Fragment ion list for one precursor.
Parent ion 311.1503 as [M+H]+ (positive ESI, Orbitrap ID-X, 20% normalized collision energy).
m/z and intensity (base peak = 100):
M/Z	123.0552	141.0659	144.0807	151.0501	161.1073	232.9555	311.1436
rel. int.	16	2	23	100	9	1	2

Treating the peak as [M+H]+ leaves a neutral of 311.1503 - 1.0073 = 310.1430 Da.
Note: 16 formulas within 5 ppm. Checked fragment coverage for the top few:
C17H18N4O2 +0.2 ppm, 99%
C8H20FN8O2P -0.2 ppm, 33%
C10H18N10S -2.1 ppm, 21%
C14H19FN4O3 -3.5 ppm, 99%
Rather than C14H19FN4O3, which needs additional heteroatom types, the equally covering C17H18N4O2 is selected (+0.2 ppm, RDBE 11).
Sub-formulas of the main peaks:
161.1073 C10H13N2+, loss of C7H6N2O2
151.0501 C7H7N2O2+, loss of C10H12N2
144.0807 C10H10N+, loss of C7H9N3O2
123.0552 C6H7N2O+, loss of C11H12N2O
Fragment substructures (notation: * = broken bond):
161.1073 *NCCc1c[nH]c2ccccc12
151.0501 *C(=O)Cn1nc(C)ccc1=O
144.0807 *CCc1c[nH]c2ccccc12
123.0552 *Cn1nc(C)ccc1=O
Hence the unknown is Cc1ccc(=O)n(CC(=O)NCCc2c[nH]c3ccccc23)n1, corresponding to C17H18N4O2.
